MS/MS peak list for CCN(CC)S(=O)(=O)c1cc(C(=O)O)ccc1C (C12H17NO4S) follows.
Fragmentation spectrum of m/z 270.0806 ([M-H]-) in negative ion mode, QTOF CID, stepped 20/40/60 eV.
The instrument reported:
# Peak m/z,int %,annotation
63.9627,13,O2S-
64.9707,12,HO2S-
136.0439,100,C4H10NO2S-
154.0087,2,C7H6O2S-
226.0909,21,C11H16NO2S-
270.0812,16,C12H16NO4S-
CCS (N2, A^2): 163.6
